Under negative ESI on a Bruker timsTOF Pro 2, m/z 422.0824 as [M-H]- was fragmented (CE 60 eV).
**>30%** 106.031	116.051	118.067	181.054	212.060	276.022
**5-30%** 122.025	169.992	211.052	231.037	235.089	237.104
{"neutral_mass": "423.0889", "candidate_formulas": "C21H17N3O5S (+1.9 ppm), C23H15F2NO5 (-5.1 ppm), C15H17ClF3N5O4 (-5.8 ppm), C15H20F6NO2PS (+9.5 ppm); 236 CHNOPSFCl formulas within 10 ppm", "formula": "C21H17N3O5S", "fragments": "235.089 C15H11N2O-; 169.992 C6H4NO3S-; 118.067 C8H8N-; 116.051 C8H6N-; 106.031 C6H4NO-", "smiles": "O=C(c1ccc(NS(=O)(=O)c2cccc([N+](=O)[O-])c2)cc1)N1CCc2ccccc21"}
